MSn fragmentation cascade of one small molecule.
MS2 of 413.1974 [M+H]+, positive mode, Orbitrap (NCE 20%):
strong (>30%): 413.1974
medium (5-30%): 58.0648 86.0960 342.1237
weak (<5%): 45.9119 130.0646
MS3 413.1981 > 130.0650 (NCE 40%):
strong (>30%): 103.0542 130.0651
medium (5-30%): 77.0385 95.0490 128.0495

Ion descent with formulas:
C25H25N4O2+ -(C16H17N3O2)-> C9H8N+
{"formula": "C25H24N4O2", "name": "bisindolylmaleimide i", "smiles": "CN(C)CCCn1cc(C2=C(c3c[nH]c4ccccc34)C(=O)NC2=O)c2ccccc21"}
